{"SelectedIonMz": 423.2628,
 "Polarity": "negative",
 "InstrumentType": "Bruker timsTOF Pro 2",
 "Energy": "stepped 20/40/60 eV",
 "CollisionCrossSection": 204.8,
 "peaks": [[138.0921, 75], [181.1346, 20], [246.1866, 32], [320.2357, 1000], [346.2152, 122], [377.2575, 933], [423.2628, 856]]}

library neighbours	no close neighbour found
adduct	[M+HCOO]-
formula	C20H34N4O3
smiles	CNC(=O)NCC(=O)NCC1CCC(CNC(=O)C2CCC3CC3C2)CC1
